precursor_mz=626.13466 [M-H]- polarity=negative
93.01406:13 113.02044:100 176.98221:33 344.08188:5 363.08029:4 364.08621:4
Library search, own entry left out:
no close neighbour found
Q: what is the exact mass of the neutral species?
627.1422
Formula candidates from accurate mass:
C29H27F2N5O5S2 (-0.4 ppm), C28H35Cl2F4NO2S2 (-0.5 ppm), C33H30N3O4PS2 (+0.6 ppm), C25H28Cl2F5N5O4 (-3.1 ppm), C19H37Cl2FN7O5PS2 (+3.7 ppm); 488 CHNOPSFCl formulas within 5 ppm
Empirical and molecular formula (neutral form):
C29H27F2N5O5S2
Which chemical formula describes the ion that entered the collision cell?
C29H26F2N5O5S2-
MS2 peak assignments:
176.98221 C6H3F2O2S-; 93.01406 C6H2F-
Structure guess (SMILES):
COc1ncc(-c2ccc3nccc(C#CCN4CCN(S(C)(=O)=O)CC4)c3c2)cc1NS(=O)(=O)c1ccc(F)cc1F
Which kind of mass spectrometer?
Orbitrap ID-X
Which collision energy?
60% (normalized)
